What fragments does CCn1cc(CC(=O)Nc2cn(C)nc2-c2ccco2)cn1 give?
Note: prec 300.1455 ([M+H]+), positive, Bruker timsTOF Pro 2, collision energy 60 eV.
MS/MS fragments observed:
dominant (30-100%): 81.0453 [C4H5N2+]. intermediate (5-30%): 109.0765 [C6H9N2+]; 119.0610 [C7H7N2+]. minor (0-5%): 65.0386; 78.0325 [C5H4N+]; 93.0451 [C5H5N2+]; 93.0597 [C6H7N+]; 104.0502; 106.0289 [C6H4NO+]; 107.0623 [C6H7N2+]; 108.0440 [C6H6NO+]; 121.0628; 135.0583.
